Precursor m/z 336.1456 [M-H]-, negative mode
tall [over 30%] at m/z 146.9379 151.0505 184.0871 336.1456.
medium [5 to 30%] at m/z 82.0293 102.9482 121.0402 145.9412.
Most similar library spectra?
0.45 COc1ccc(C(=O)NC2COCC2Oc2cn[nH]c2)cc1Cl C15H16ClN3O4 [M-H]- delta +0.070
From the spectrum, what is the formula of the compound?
C18H19N5O2
Determine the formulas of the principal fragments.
121.0402 C6H5N2O-, 82.0293 C4H4NO-
Structure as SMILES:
Cc1oncc1C(=O)NCCn1nc(-c2ccccn2)cc1C1CC1
Which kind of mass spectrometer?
Orbitrap ID-X
Energy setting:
30% (normalized)
